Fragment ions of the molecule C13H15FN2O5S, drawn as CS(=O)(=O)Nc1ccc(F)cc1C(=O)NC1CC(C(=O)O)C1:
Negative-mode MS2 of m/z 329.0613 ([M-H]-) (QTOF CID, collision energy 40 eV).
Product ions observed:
Big peaks (>30%): [110.041, 135.036, 153.047, 179.062, 207.094, 251.084]
Mid-size peaks (5-30%): [188.019, 189.083]
